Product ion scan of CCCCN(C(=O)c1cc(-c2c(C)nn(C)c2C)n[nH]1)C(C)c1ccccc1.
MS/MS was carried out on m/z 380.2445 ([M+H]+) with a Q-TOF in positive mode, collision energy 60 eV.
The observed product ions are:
idx ProductMz Intensity Annotation
1 147.0925 1000
2 132.0689 862
3 131.0615 854
4 203.0935 680 C10H11N4O+
5 106.0657 343 C7H8N+
6 77.0391 297 C6H5+
7 148.0894 277 C8H10N3+
8 146.0842 267
9 175.0883 188 C10H11N2O+
10 79.0550 176 C6H7+
11 104.0512 158
12 103.0546 149 C8H7+
13 123.0924 142
14 118.0656 141 C8H8N+
15 91.0548 138 C7H7+
16 145.0767 137
Collision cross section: 204.8
